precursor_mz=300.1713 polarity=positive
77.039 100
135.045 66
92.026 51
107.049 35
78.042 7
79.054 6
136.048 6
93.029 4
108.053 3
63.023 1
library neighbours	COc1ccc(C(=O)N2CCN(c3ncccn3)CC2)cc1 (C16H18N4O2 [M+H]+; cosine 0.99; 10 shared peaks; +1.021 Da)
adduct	[M+H]+
formula	C17H21N3O2
fragments	135.045 C8H7O2+; 107.049 C7H7O+; 79.054 C6H7+; 77.039 C6H5+
smiles	COc1ccc(C(=O)N2CCCC(c3cc(C)[nH]n3)C2)cc1
instrument	Bruker timsTOF Pro 2
collision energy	60 eV
ccs	171.5
